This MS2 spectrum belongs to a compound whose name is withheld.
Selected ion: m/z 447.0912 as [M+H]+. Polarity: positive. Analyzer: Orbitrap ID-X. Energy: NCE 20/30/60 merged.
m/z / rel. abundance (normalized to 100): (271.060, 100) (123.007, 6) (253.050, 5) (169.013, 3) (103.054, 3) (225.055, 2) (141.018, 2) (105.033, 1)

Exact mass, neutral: 446.0849. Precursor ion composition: C21H19O11+. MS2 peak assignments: 271.060 C15H11O5+; 253.050 C15H9O4+; 123.007 C6H3O3+. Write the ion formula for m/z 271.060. C15H11O5+. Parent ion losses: C6H8O6 (an anhydro-hexuronic acid) to 271.060. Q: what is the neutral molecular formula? C21H18O11. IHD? 13. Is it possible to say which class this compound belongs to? Flavonoid glycosides. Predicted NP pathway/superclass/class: Shikimates and Phenylpropanoids / Flavonoids. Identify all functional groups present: carboxylic acid, phenol, alcohol, glycoside, benzene ring. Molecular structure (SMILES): O=C(O)C1OC(Oc2cc3oc(-c4ccccc4)cc(=O)c3c(O)c2O)C(O)C(O)C1O. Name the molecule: Baicalin. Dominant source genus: Scutellaria.
